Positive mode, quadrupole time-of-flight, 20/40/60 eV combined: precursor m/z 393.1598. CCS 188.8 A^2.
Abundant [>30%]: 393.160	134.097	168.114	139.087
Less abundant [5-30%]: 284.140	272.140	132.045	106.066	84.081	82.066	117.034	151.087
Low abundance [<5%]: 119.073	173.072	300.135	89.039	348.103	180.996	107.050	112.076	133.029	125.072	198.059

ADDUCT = [M+H]+
PRECURSOR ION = C18H25N4O4S+
FRAGMENTS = 284.140 C16H18N3O2+, 272.140 C15H18N3O2+, 168.114 C8H14N3O+, 139.087 C7H11N2O+, 134.097 C9H12N+, 132.045 C8H6NO+, 106.066 C7H8N+, 84.081 C5H10N+
DIAGNOSTIC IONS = 84.081 = tetrahydropyridinium (piperidine type)
FORMULA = C18H24N4O4S
RDBE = 9
SMILES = CCNS(=O)(=O)c1ccc(CC(=O)N2CCCC(c3nc(C)no3)C2)cc1
